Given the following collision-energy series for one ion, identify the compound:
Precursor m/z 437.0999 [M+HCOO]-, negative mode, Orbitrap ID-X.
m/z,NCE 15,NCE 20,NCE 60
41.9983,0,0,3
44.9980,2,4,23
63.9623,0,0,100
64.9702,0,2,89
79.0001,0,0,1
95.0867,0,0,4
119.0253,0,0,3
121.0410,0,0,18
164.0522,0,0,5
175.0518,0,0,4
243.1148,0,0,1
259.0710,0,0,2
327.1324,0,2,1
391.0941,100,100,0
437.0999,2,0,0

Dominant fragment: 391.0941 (C16H18F3N2O4S-) at low energy, 63.9623 (O2S-) at high energy.
- Which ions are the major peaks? 391.0941 C16H18F3N2O4S-; 121.0410 C6H5N2O-; 64.9702 HO2S-; 63.9623 O2S-
- Proposed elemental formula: C16H19F3N2O4S
- Give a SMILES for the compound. O=C(NCc1ccc(OCC(F)(F)F)nc1)C1CC12CCS(=O)(=O)CC2
